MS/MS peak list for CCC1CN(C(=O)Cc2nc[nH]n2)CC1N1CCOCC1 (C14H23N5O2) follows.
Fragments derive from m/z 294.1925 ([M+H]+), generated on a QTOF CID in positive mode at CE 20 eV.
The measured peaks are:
294.193	100	C14H24N5O2+
185.166	91	C10H21N2O+
207.125	8	C10H15N4O+
98.097	8	C6H12N+
238.130	3	C10H16N5O2+
110.035	3	C4H4N3O+
